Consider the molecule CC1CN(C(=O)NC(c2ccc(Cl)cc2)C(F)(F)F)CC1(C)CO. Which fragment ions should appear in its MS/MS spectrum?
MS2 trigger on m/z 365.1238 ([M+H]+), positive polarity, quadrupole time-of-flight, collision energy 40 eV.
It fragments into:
70.0663	6
83.0864	9
95.0864	13
110.0976	3
112.1131	85
130.1239	100
143.0069	13
156.1023	4
193.0038	38
CCS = 182.9
